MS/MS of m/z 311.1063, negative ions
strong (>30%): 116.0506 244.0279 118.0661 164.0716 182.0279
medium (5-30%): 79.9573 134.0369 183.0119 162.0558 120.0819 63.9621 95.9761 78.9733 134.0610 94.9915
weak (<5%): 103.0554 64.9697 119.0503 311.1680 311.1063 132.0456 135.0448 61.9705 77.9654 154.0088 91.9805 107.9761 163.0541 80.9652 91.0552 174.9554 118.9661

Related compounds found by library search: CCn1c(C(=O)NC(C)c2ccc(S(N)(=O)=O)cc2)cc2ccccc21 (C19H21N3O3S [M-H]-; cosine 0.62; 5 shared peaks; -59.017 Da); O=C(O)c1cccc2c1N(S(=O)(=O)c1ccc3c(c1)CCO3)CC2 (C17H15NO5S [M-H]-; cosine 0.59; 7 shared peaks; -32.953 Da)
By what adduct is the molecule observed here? [M-H]-
Computed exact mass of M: 312.1144
Formula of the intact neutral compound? C14H20N2O4S
Can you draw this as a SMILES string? O=C(O)c1cccc(CCNS(=O)(=O)N2CCCCC2)c1
Which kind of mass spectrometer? Orbitrap ID-X, MSn scans merged into one pseudo-MS2
Which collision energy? merged NCE 20/30/40/45/60
